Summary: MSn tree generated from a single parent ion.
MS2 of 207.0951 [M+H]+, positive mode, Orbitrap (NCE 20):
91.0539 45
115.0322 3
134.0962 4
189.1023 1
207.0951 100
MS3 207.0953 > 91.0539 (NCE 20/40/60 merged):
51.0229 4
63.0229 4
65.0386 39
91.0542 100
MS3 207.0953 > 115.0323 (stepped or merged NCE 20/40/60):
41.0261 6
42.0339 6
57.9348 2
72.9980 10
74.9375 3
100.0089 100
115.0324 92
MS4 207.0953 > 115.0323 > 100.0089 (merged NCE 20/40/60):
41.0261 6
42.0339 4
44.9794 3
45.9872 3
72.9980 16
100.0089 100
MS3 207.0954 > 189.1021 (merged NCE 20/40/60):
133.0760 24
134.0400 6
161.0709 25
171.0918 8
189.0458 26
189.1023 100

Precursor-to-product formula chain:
C11H15N2S+ -(C4H8N2S)-> C7H7+
C11H15N2S+ -(C7H8)-> C4H7N2S+ -(CH3)-> C3H4N2S+
Formula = C11H14N2S
Smiles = CSC1=NCCN1Cc1ccccc1
